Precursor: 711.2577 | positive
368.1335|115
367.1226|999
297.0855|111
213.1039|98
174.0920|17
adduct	[2M+Na]+
formula	C19H18F2N2O2
fragments	367.1226 C19H18F2N2NaO2+, 213.1039 C10H14FN2O2+
groups	urea, benzene ring, alkyne
smiles	CN(Cc1ccc(OC(F)F)cc1)C(=O)NCC#Cc1ccccc1
instrument	Bruker timsTOF Pro 2
collision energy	20/40 eV combined
ccs	297.3
